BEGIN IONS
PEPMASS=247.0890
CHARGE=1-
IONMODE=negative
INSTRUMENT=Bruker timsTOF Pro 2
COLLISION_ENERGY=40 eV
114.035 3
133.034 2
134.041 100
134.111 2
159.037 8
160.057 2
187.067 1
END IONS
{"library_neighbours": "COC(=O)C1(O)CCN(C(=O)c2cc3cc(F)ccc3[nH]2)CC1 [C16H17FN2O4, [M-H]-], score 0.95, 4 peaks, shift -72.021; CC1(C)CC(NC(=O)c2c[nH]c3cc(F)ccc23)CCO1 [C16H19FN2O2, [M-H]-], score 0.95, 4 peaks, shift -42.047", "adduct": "[M-H]-", "neutral_mass": "248.0961", "formula": "C13H13FN2O2", "smiles": "O=C(NC1CCOC1)c1c[nH]c2cc(F)ccc12"}
